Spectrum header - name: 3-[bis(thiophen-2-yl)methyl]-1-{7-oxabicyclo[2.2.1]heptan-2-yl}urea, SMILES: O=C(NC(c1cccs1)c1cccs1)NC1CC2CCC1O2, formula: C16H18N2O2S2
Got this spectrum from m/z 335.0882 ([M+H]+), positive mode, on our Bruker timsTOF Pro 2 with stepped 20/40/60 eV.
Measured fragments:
ProductMz,Int.,Ion
91.0550,24,
112.0219,37,C5H6NS+
134.0213,32,
135.0261,146,
147.0252,40,
178.9990,999,C9H7S2+
180.9949,65,
